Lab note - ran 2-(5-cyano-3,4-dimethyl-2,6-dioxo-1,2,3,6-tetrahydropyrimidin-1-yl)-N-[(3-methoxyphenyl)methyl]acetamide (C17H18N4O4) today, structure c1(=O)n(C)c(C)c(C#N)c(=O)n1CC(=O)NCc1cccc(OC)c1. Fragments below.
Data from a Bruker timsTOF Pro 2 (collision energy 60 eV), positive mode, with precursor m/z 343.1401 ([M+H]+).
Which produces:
Product m/z,int [%]
77.039,21
78.047,25
80.014,9
91.055,100
92.064,2
106.041,6
121.066,89
178.060,6
CCS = 184.3
